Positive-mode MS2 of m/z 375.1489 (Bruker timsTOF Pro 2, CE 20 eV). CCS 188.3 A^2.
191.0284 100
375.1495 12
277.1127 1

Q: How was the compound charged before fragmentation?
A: [M+H]+
Q: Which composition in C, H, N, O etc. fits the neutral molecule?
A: C18H22N4O3S
Q: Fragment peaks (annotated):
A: 191.0284 C9H7N2OS+
Q: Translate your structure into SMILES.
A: Cn1cc(C(=O)N2CCN(C(=O)C3CCCO3)CC2)c(-c2cccs2)n1
